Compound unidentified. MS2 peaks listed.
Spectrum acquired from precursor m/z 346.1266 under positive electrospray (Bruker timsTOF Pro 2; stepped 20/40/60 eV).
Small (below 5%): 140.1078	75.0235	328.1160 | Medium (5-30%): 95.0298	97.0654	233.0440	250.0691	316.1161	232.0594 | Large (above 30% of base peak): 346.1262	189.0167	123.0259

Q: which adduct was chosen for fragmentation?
[M+H]+
Molecular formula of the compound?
C16H18F3NO4
Structural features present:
amide, benzene ring, morpholine, trifluoromethyl
Report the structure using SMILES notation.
O=C(c1ccccc1OC(F)(F)F)N1CCOC2(CCOCC2)C1
Structure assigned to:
4-[2-(trifluoromethoxy)benzoyl]-1,9-dioxa-4-azaspiro[5.5]undecane
